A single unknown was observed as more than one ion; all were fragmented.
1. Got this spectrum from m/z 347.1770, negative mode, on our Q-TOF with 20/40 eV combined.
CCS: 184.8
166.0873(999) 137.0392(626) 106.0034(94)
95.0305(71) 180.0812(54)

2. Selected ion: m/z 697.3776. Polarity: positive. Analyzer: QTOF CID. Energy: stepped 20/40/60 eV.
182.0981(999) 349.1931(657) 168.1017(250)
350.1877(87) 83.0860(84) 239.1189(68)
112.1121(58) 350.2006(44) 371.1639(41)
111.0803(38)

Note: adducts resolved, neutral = 348.1843 from 347.1770 as [M-H]-; 348.1852 from 697.3776 as [2M+H]+.
{"formula": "C19H25FN2O3", "fragments": "from the [2M+H]+ precursor, 239.1189 C12H16FN2O2+, 182.0981 C10H13FNO+, 168.1017 C9H14NO2+, 112.1121 C7H14N+, 83.0860 C6H11+", "smiles": "O=C(NCC(=O)N1CCOC(c2cccc(F)c2)C1)C1CCCCC1", "name": "N-{2-[2-(3-fluorophenyl)morpholin-4-yl]-2-oxoethyl}cyclohexanecarboxamide"}
